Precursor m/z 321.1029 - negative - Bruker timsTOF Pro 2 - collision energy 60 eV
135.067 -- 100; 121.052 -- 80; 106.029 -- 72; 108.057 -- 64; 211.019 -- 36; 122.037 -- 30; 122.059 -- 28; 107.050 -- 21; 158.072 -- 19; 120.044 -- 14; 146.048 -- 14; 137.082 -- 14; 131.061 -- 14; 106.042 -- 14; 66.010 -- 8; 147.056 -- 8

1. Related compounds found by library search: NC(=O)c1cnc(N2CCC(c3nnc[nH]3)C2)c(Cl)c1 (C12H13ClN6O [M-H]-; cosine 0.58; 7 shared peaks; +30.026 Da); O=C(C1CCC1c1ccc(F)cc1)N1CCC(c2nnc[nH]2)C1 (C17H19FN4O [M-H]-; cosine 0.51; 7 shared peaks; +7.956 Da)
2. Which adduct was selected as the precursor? [M-H]-
3. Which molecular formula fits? C14H18N4O3S
4. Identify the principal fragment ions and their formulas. 135.067 C6H7N4-; 121.052 C5H5N4-; 108.057 C5H6N3-
5. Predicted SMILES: COc1ccc(C)cc1S(=O)(=O)Nc1nc(C2CC2)nn1C
